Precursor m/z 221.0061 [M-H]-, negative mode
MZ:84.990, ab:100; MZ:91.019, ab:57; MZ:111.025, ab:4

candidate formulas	C4H10ClF2N2O2P (-1.2 ppm), C11H4F2O3 (+2.4 ppm), C8H5F3O4 (-2.8 ppm), C8H9Cl2FN2 (+3.1 ppm), C6H8ClFN4S (-3.8 ppm); 10 CHNOPSFCl formulas within 5 ppm
formula	C8H5F3O4
precursor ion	C8H4F3O4-
groups	carboxylic acid; phenol; benzene ring; trifluoromethyl
smiles	O=C(O)c1cccc(O)c1OC(F)(F)F
name	3-hydroxy-2-(trifluoromethoxy)benzoic acid
instrument	Orbitrap ID-X
collision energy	30% (normalized)
